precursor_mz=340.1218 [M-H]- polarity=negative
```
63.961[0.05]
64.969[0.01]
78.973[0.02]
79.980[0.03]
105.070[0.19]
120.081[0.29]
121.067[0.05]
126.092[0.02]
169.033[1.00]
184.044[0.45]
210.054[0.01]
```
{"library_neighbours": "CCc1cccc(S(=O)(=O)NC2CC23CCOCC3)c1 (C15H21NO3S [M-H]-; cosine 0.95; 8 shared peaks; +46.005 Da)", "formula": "C16H23NO5S", "fragments": "184.044 C8H10NO2S-, 169.033 C8H9O2S-, 121.067 C8H9O-, 105.070 C8H9-, 79.980 H2NO2S-, 63.961 O2S-", "groups": "carboxylic acid, alcohol, sulfonamide, benzene ring, piperidine", "smiles": "Cc1cc(S(=O)(=O)N2CCCC(C(C)O)C2)cc(C(=O)O)c1C", "instrument": "Bruker timsTOF Pro 2", "collision_energy": "60 eV", "ccs": "174.3"}
